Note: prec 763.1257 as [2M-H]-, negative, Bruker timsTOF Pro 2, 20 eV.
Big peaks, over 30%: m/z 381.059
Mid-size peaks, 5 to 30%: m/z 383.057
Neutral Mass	382.0657
Formula	C16H18N2O5S2
